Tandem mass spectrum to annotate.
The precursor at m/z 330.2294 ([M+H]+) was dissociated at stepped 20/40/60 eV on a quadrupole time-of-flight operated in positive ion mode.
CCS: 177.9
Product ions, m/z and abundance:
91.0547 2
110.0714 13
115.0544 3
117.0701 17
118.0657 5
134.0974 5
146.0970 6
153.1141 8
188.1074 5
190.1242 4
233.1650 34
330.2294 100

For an [M+H]+ ion, the uncharged species has mass 330.2294 - 1.0073 = 329.2221 Da.
For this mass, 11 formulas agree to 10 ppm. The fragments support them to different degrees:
C18H27N5O +1.7 ppm, 100%
C15H28FN5O2 -1.8 ppm, 31%
C17H31NO5 +5.8 ppm, 42%
Assigned: C18H27N5O; ppm error +1.7; rings + double bonds 8.
Main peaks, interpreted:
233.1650 C14H21N2O+, loss of C4H7N3
188.1074 C12H14NO+, loss of C6H14N4
153.1141 C7H13N4+, loss of C11H15NO
146.0970 C10H12N+, loss of C8H16N4O
118.0657 C8H8N+, loss of C10H20N4O
117.0701 C9H9+, loss of C9H19N5O
110.0714 C5H8N3+, loss of C13H20N2O
Suggested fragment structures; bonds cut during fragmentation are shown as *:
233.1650 *CN(C)CC1OCCN(C)C1c1ccccc1
188.1074 *CC1OCCN(C)C1c1ccccc1
153.1141 *CN(C)Cc1nnc(C)n1C
146.0970 *CCN(C)C(*)c1ccccc1
With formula C18H27N5O, the structure that explains the spectrum is Cc1nnc(CN(C)CC2OCCN(C)C2c2ccccc2)n1C.
Record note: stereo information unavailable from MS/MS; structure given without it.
